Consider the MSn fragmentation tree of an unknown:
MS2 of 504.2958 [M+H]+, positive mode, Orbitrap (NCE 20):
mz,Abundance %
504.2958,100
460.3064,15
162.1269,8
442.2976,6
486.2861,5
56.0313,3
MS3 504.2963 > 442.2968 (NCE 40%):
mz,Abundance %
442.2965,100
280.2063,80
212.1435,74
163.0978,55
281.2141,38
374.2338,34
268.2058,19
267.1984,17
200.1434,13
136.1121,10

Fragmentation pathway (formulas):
C29H38N5O3+ -(CH2O3)-> C28H36N5+
Formula: C29H37N5O3
Class: Triazolopyrimidines
Smiles: CCc1cc(CCC2(C3CCCC3)CC(O)=C(Cc3nc4nc(C)cc(C)n4n3)C(=O)O2)cc(CC)n1
Name: Filibuvir
